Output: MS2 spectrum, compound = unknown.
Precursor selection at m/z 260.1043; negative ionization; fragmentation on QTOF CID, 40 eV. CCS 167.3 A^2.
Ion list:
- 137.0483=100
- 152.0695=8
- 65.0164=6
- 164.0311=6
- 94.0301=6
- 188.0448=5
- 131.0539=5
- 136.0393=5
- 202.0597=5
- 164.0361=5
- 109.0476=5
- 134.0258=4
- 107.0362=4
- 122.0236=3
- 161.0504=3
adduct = [M-H]-
precursor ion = C13H14N3O3-
fragments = 202.0597 C10H8N3O2-; 152.0695 C8H10NO2-; 137.0483 C7H7NO2-; 136.0393 C7H6NO2-; 107.0362 C6H5NO-; 94.0301 C5H4NO-
formula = C13H15N3O3
smiles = COc1cc(NC(=O)c2cnn(C)c2)cc(OC)c1
